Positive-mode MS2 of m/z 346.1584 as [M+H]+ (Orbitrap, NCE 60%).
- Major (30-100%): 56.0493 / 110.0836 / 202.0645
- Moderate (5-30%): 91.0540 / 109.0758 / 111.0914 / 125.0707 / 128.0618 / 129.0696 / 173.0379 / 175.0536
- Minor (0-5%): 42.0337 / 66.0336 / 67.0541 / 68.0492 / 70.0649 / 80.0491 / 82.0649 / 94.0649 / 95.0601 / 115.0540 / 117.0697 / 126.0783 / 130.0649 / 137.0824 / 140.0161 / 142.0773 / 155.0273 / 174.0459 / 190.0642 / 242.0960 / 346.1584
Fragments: 202.0645 C7H12N3O2S+, 173.0379 C6H9N2O2S+, 110.0836 C6H10N2+, 91.0540 C7H7+, 56.0493 C3H6N+
Diagnostic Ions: 91.0540 = benzyl/tropylium
Formula: C18H23N3O2S
Smiles: Cc1nn(C)c(C)c1S(=O)(=O)N1CC2(CC(c3ccccc3)C2)C1
